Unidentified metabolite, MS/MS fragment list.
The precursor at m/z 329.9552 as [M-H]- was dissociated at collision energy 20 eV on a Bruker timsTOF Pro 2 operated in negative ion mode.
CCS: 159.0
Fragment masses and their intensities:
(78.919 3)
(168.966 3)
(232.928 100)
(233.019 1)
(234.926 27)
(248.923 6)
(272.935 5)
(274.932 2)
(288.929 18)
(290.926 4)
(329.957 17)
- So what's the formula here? C10H10BrN3O3S
- Connectivity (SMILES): Cc1ccc(Br)cc1S(=O)(=O)Nc1nonc1C
- Name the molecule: 5-bromo-2-methyl-N-(4-methyl-1,2,5-oxadiazol-3-yl)benzene-1-sulfonamide
